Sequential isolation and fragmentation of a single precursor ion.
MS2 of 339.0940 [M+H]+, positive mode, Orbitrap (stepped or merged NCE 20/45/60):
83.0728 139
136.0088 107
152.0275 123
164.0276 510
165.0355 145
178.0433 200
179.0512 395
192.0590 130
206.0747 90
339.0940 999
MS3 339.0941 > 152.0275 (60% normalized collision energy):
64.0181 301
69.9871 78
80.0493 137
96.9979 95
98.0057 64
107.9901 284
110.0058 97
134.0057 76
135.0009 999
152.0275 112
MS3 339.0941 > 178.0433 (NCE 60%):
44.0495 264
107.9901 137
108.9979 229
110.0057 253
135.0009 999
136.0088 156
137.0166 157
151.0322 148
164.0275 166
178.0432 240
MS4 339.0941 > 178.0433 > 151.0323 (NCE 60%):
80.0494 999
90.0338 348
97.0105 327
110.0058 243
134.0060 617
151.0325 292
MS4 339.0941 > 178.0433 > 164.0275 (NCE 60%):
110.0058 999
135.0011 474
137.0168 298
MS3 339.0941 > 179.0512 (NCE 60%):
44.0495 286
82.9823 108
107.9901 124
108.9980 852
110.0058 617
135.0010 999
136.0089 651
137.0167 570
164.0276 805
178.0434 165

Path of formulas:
C14H19N4O2S2+ -(C8H13NO2S)-> C6H6N3S+
C14H19N4O2S2+ -(C6H11NO2S)-> C8H8N3S+ -(CHN)-> C7H7N2S+
C14H19N4O2S2+ -(C6H11NO2S)-> C8H8N3S+ -(CH2)-> C7H6N3S+
C14H19N4O2S2+ -(C6H10NO2S)-> C8H9N3S+
Formula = C14H18N4O2S2
Smiles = c1csc2ncnc(N3CCCN(S(=O)(=O)C4CC4)CC3)c12
